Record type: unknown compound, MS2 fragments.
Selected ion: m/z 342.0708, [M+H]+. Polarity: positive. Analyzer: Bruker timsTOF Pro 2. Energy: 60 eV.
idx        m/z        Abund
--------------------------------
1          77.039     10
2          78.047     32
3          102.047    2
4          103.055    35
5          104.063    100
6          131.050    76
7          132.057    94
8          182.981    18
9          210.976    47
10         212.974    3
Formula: C15H20BrNO3
Smiles: O(C)C1CC(CO)N(Cc2cc(Br)cc3c2OCC3)C1
